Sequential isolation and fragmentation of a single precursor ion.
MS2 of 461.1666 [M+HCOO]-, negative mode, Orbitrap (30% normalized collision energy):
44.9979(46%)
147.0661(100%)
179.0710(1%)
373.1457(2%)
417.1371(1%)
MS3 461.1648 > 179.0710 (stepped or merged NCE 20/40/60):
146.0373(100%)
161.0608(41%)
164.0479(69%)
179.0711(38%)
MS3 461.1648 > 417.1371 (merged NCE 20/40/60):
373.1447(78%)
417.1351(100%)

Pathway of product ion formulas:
C20H29O12- -(C10H18O9)-> C10H11O3-
C20H29O12- -(C2H4O)-> C18H25O11-
formula	C19H28O10
smiles	CCC(C)(O)C(O)C(=O)OCc1ccc(OC2OC(CO)C(O)C(O)C2O)cc1
